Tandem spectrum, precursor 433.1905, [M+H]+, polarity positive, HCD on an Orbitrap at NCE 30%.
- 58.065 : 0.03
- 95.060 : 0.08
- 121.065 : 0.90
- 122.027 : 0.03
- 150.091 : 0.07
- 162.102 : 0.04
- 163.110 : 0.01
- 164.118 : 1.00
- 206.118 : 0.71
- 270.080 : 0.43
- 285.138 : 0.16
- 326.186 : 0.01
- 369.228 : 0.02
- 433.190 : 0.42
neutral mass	432.1831
candidate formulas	C21H28N4O4S (+0.2 ppm), C21H25F5N2O2 (-0.9 ppm), C20H26FN6O2P (-1.5 ppm), C16H32O13 (-2.5 ppm), C15H31Cl2FN6O3 (+3.1 ppm); 81 CHNOPSFCl formulas within 5 ppm
formula	C21H28N4O4S
fragments	285.138 C12H21N4O2S+, 270.080 C12H16NO4S+, 206.118 C12H16NO2+, 164.118 C9H14N3+, 121.065 C8H9O+
smiles	COc1ccc(CC(=O)NCCCS(=O)(=O)N2CCN(c3ccccn3)CC2)cc1
